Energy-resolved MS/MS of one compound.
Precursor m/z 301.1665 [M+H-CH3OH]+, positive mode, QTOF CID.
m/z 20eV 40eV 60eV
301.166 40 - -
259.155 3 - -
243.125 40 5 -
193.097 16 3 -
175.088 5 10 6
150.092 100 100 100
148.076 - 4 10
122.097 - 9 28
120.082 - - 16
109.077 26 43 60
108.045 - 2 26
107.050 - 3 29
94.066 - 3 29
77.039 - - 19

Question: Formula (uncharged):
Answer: C17H24N4O3
Question: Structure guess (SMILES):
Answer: N(CCc1ccnn1C)C(=O)N1CCCC1c1ccc(COC)o1
